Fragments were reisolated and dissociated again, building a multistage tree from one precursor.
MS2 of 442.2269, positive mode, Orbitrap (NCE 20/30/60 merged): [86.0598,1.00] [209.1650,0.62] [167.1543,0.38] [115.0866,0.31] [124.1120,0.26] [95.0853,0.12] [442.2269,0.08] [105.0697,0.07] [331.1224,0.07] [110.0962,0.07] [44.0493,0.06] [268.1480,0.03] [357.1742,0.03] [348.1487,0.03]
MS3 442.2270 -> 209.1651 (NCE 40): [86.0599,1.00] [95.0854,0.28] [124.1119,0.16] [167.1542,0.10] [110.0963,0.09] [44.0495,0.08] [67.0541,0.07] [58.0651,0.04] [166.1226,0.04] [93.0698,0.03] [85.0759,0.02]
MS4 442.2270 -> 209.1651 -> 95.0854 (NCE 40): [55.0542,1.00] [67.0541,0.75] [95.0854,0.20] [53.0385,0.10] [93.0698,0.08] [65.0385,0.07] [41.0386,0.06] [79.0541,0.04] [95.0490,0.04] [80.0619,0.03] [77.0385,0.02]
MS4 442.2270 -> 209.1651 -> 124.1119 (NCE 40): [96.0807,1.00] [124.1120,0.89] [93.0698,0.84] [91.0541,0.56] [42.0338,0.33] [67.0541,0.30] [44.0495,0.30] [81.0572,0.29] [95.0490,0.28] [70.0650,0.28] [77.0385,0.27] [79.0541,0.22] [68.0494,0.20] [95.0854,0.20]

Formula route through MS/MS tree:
C23H32N5O2S+ -(C11H11N3OS)-> C12H21N2O+ -(C5H10N2O)-> C7H11+
C23H32N5O2S+ -(C11H11N3OS)-> C12H21N2O+ -(C4H7NO)-> C8H14N+
Precursor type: [M+H]+. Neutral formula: C23H31N5O2S. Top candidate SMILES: CC(=O)N1CCN(Cc2nnc(C(=O)NCc3ccc(C)cc3)s2)CC12CCCCC2.
